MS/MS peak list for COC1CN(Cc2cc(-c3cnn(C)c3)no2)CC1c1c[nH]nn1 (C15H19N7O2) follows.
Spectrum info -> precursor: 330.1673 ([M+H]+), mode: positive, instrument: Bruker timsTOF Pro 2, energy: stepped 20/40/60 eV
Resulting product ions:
mz <- c(80.0503, 94.0656, 108.0596, 121.0761, 134.0716, 162.0668, 181.1091, 330.1680)
abundance <- c(98, 88, 102, 120, 92, 224, 999, 490)
ion <- c("C5H6N+", "C6H8N+", NA, "C7H9N2+", "C7H8N3+", "C8H8N3O+", "C8H13N4O+", "C15H20N7O2+")
